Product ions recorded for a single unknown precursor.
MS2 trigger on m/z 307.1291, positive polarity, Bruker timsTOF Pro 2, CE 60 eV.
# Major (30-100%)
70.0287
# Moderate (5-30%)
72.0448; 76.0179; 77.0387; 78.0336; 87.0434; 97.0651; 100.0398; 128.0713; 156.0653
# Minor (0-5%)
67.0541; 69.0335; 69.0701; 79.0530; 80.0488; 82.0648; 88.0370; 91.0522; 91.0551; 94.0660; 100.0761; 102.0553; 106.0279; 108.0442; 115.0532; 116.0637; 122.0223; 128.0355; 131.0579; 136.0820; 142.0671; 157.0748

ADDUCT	[M+H]+
FORMULA	C15H18N2O5
SMILES	c1nc(C(=O)O)ccc1C(=O)N1CCOC2(CCOCC2)C1
NAME	5-{1,9-dioxa-4-azaspiro[5.5]undecane-4-carbonyl}pyridine-2-carboxylic acid
